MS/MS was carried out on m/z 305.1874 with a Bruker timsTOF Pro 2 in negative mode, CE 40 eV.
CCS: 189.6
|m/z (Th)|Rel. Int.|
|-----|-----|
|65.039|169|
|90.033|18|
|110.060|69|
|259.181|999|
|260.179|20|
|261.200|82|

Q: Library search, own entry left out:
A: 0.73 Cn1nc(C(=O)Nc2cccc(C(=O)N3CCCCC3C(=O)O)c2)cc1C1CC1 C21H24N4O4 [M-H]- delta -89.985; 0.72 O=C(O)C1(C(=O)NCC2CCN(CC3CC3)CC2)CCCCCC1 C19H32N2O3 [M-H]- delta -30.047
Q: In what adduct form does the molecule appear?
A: [M-H]-
Q: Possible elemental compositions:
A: C17H26N2O3 (+1.1 ppm), C10H26N8OS (-1.1 ppm), C12H27ClN6O (+3.9 ppm), C17H29ClF2 (+6.8 ppm), C14H30N2O3S (-9.9 ppm); 15 CHNOPSFCl formulas within 10 ppm
Q: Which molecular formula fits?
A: C17H26N2O3
Q: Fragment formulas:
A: 261.200 C16H25N2O-; 259.181 C16H23N2O-; 65.039 C5H5-
Q: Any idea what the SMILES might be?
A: O=C(O)C1(C(=O)NCC2CCCN(CC3CC3)C2)CC=CC1
